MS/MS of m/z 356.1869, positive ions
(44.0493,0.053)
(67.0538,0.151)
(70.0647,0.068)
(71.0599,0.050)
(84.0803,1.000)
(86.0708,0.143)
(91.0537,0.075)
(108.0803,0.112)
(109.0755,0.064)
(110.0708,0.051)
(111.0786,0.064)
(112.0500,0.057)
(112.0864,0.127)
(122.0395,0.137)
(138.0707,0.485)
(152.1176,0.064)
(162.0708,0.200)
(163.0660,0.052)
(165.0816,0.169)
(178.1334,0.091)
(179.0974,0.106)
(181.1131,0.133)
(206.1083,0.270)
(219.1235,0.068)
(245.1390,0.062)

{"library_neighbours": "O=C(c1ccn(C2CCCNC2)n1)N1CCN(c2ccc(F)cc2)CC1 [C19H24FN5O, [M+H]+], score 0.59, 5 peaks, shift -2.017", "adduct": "[M+H]+", "formula": "C19H22FN5O", "smiles": "N#CC1C(=O)NC(N2CCN(c3ccccc3F)CC2)=NC12CCCC2", "instrument": "Orbitrap ID-X", "collision_energy": "NCE 60%"}
